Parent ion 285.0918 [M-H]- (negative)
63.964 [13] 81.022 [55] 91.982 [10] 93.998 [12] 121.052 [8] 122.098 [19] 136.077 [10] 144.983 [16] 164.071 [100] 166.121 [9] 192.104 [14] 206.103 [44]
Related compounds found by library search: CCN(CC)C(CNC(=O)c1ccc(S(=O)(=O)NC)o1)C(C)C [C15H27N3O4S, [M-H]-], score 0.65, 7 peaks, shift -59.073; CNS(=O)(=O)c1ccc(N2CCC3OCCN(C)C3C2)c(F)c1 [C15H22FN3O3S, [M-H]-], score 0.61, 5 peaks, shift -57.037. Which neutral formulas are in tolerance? C12H18N2O4S (+1.2 ppm), C7H19ClN6O2S (+4.2 ppm), C9H16F2N2O6 (+5.0 ppm); 43 CHNOPSFCl formulas within 10 ppm. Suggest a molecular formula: C12H18N2O4S. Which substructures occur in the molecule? amide, sulfonamide, furan. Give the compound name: N-[(1-methylcyclobutyl)methyl]-5-(methylsulfamoyl)furan-2-carboxamide. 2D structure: CNS(=O)(=O)c1ccc(C(=O)NCC2(C)CCC2)o1. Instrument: Bruker timsTOF Pro 2. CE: 40 eV. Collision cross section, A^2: 173.5.
